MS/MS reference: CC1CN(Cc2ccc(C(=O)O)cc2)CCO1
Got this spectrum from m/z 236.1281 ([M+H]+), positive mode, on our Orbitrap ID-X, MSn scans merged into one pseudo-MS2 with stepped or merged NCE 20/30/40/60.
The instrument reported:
big peaks: 107.049 [C7H7O+], 135.044 [C8H7O2+], 236.128 [C13H18NO3+], 95.049 [C6H7O+]
mid-size peaks: 79.054 [C6H7+], 77.038 [C6H5+], 51.023 [C4H3+], 53.039 [C4H5+], 100.075 [C5H10NO+], 55.018 [C3H3O+], 65.039 [C5H5+]
small peaks: 89.039 [C7H5+], 72.081 [C4H10N+]
